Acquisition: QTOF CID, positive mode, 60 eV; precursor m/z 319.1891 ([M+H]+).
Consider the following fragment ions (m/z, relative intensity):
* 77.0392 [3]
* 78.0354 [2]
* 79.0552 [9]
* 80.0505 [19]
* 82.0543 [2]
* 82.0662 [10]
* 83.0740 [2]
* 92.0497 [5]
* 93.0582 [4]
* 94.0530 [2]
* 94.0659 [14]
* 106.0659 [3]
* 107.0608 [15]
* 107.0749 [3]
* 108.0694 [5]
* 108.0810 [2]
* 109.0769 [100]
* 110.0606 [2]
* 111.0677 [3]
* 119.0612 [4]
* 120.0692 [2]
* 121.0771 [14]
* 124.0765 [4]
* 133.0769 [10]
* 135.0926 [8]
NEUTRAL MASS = 318.1804
FRAGMENTS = 121.0771 C7H9N2+, 109.0769 C6H9N2+, 108.0694 C6H8N2+, 107.0608 C6H7N2+, 94.0659 C6H8N+, 92.0497 C6H6N+, 82.0662 C5H8N+, 80.0505 C5H6N+
FORMULA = C15H22N6O2
RDBE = 8
SMILES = n1(CC(=O)N2CC(OC)C(c3cn(C)nn3)C2)nc(C)cc1C
